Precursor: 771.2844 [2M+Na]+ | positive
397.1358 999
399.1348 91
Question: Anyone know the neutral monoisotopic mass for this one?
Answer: 374.1464
Question: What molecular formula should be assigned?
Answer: C20H23FN2O2S
Question: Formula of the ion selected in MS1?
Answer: C40H46F2N4NaO4S2+
Question: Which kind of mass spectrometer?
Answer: Bruker timsTOF Pro 2
Question: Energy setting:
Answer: stepped 20/40/60 eV
Question: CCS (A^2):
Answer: 271.1
